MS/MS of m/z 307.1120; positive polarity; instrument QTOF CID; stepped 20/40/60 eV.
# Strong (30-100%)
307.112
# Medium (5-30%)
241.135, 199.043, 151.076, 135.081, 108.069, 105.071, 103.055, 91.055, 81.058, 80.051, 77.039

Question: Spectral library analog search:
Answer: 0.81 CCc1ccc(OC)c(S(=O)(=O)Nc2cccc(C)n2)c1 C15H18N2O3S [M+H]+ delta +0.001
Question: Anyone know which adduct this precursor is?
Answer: [M+H]+
Question: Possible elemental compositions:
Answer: C10H21F2O6P (+1.1 ppm), C9H17F3N2O6 (+2.8 ppm), C15H18N2O3S (+3.0 ppm), C12H17ClF2N4O (-3.8 ppm), C16H11FN6 (+5.9 ppm); 53 CHNOPSFCl formulas within 10 ppm
Question: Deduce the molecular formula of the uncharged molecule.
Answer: C15H18N2O3S
Question: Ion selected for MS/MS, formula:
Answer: C15H19N2O3S+
Question: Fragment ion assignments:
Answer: 199.043 C9H11O3S+, 135.081 C9H11O+, 108.069 C6H8N2+, 105.071 C8H9+, 103.055 C8H7+, 91.055 C7H7+, 80.051 C5H6N+, 77.039 C6H5+
Question: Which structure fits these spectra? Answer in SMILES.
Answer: CCc1ccc(OC)c(S(=O)(=O)Nc2cc(C)ccn2)c1
